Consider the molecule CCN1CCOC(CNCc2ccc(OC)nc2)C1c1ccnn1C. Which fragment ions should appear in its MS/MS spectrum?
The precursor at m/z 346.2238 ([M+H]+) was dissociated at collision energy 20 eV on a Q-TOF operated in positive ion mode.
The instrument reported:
72.0815, 2 (C4H10N+) | 122.0604, 100 (C7H8NO+) | 125.0712, 15 (C6H9N2O+) |
151.0870, 16 (C8H11N2O+) | 196.1449, 40 (C10H18N3O+) | 208.1446, 7 (C11H18N3O+) |
317.1987, 5 (C17H25N4O2+) | 346.2245, 17 (C18H28N5O2+)
Collision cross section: 180.8
